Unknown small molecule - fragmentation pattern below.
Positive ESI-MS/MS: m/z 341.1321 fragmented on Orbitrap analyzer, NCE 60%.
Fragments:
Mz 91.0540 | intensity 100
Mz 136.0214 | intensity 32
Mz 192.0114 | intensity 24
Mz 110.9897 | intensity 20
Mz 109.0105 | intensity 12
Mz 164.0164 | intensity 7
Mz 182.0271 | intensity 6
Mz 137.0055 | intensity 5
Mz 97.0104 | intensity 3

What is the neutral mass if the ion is [M+H]+? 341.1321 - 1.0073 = 340.1248 Da.
Accurate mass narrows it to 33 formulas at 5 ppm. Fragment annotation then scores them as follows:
C10H22FN6O2PS +0.5 ppm, 97%
C19H20N2O2S +0.8 ppm, 100%
C16H21FN2O3S -2.6 ppm, 100%
Coverage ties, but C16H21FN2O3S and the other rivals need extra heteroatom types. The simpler C19H20N2O2S is right (+0.8 ppm; RDBE 11).
Interpreting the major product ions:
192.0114 C9H6NO2S+, loss of C10H15N
164.0164 C8H6NOS+, loss of C11H15NO
136.0214 C7H6NS+, loss of C12H15NO2
91.0540 C7H7+, loss of C12H14N2O2S; benzyl/tropylium
Bond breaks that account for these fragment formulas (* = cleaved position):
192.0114 *C(=O)Cc1cc(-c2cccs2)on1
164.0164 *Cc1cc(-c2cccs2)on1
91.0540 *Cc1ccccc1
What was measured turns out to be CC(CCc1ccccc1)NC(=O)Cc1cc(-c2cccs2)on1, i.e. C19H20N2O2S.
